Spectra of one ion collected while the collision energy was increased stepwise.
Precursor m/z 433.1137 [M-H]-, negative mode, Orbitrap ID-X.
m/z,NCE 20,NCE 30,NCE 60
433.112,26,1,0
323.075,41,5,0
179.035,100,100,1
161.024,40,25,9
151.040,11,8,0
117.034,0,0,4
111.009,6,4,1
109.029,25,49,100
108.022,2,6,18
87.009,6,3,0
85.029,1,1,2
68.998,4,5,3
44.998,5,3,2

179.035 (C9H7O4-) dominates at low energy and 109.029 (C6H5O2-) at high energy.
FRAGMENTS: 179.035 C9H7O4-, 161.024 C9H5O3-, 151.040 C8H7O3-, 109.029 C6H5O2-, 108.022 C6H4O2-
FORMULA: C21H22O10
CLASS: Lipids and lipid-like molecules / Saccharolipids
SMILES: O=C1C=CC(O)(C=CC(=O)OCC2OC(Oc3ccc(O)cc3)C(O)C(O)C2O)C=C1
NAME: Robustaside D
REPORTED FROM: Grevillea robusta
